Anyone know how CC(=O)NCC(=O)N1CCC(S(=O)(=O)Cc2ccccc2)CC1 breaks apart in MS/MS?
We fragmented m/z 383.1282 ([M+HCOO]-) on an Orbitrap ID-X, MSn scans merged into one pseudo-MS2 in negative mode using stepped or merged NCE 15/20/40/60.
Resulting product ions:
44.998	100
63.962	51	O2S-
155.017	61	C7H7O2S-
337.122	27	C16H21N2O4S-
